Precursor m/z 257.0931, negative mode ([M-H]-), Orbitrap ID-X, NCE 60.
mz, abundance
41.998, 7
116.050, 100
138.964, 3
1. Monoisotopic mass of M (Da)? 258.1004
2. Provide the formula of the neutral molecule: C14H14N2O3
3. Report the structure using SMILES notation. O=C(NC1(C(=O)O)CCC1)c1cc2ccccc2[nH]1
4. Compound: 1-(1H-indole-2-amido)cyclobutane-1-carboxylic acid
